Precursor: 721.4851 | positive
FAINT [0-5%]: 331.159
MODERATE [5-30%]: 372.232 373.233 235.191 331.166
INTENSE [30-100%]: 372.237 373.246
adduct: [2M+Na]+
neutral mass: 349.2478
formula: C18H31N5O2
smiles: CC(C)(C)CC(=O)N1CCCC1C(=O)Nc1ccn(CCN(C)C)n1
instrument: Bruker timsTOF Pro 2
collision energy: 60 eV
ccs: 269.7
